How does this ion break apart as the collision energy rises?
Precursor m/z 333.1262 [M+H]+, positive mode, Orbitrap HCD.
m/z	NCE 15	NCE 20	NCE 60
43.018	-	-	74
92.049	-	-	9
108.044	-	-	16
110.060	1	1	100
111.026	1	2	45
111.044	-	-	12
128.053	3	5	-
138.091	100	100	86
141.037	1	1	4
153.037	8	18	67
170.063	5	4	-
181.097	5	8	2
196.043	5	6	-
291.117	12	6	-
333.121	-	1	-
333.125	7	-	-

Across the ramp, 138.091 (C8H12NO+) is the base peak at the low end and 110.060 (C6H8NO+) at the high end.
- Which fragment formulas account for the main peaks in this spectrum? 291.117 C15H19N2O2S+, 153.037 C8H9OS+, 138.091 C8H12NO+, 111.026 C6H7S+, 110.060 C6H8NO+, 108.044 C6H6NO+, 43.018 C2H3O+
- Which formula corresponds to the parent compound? C17H20N2O3S
- What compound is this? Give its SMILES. N(CCc1ccc(C(C)=O)s1)C(=O)Nc1ccc(OCC)cc1
